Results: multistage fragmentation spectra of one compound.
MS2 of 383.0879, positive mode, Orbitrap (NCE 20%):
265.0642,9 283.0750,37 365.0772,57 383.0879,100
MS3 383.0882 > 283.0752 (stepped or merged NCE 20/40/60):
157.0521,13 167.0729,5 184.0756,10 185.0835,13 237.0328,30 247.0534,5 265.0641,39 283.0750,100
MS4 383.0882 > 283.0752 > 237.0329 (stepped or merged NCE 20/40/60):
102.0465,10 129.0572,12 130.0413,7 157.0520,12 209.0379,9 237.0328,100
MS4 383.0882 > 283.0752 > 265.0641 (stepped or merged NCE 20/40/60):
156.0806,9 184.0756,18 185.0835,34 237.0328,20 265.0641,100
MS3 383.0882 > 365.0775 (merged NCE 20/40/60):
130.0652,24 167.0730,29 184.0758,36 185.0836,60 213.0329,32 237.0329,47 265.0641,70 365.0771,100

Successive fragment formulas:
C14H18F3N2O5S+ -(C2H3F3O)-> C12H15N2O4S+ -(C2H6O)-> C10H9N2O3S+
C14H18F3N2O5S+ -(C2H3F3O)-> C12H15N2O4S+ -(H2O)-> C12H13N2O3S+
C14H18F3N2O5S+ -(H2O)-> C14H16F3N2O4S+
- Precursor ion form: [M+H]+
- Formula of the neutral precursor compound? C14H17F3N2O5S
- Please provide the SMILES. NS(=O)(=O)c1ccc(N2CCCC(OCC(F)(F)F)C2)c(C(=O)O)c1
